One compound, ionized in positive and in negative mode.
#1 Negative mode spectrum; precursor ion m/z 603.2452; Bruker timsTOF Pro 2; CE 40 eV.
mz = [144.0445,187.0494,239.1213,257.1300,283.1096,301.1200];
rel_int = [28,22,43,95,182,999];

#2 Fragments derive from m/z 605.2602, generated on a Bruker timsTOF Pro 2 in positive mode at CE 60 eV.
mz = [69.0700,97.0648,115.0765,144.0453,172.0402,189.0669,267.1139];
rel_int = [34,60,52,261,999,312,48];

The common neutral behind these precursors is 302.1262 from 603.2452 as [2M-H]-; 302.1265 from 605.2602 as [2M+H]+.
Formula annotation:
C16H18N2O4
Peak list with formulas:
from the [2M-H]- precursor, 301.1200 C16H17N2O4-, 283.1096 C16H15N2O3-, 257.1300 C15H17N2O2-, 239.1213 C15H15N2O-
What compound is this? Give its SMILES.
CC(C)(CCC(=O)O)NC(=O)c1cc2ccccc2c(=O)[nH]1
Title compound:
4-methyl-4-[(1-oxo-1,2-dihydroisoquinolin-3-yl)formamido]pentanoic acid
